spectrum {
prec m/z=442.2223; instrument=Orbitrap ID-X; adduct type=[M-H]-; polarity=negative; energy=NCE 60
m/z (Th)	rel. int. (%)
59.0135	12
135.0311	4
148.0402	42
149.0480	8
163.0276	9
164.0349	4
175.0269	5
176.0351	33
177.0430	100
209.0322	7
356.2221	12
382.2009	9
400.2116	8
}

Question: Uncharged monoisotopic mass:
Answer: 443.2308
Question: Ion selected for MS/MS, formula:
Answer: C25H32NO6-
Question: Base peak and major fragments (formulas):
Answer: 356.2221 C22H30NO3-, 177.0430 C9H7NO3-, 176.0351 C9H6NO3-, 148.0402 C8H6NO2-, 59.0135 C2H3O2-
Question: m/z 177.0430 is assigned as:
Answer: C9H7NO3-
Question: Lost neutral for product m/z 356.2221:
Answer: C3H2O3
Question: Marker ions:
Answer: 59.0135 = acetate or sugar cross-ring ion
Question: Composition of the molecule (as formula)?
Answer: C25H33NO6
Question: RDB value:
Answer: 10
Question: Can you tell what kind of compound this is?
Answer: Organoheterocyclic compounds > Isoindoles and derivatives > Isoindoles
Question: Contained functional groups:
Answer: ester, lactam, phenol, alcohol, benzene ring
Question: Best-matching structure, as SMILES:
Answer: CC(=O)OC1CC2(C)C(CCC(C)C23Cc2c(O)cc4c(c2O3)CNC4=O)C(C)(C)C1O
Question: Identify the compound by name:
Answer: Stachyin A
